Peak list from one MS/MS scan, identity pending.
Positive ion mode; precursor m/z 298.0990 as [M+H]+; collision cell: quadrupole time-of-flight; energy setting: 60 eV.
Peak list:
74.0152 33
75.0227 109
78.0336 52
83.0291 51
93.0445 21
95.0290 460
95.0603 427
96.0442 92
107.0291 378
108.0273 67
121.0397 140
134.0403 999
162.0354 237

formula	C16H12FN3O2
groups	amide, benzene ring, pyridine, aryl fluoride
smiles	Cc1onc(-c2ccc(F)cc2)c1C(=O)Nc1ccncc1
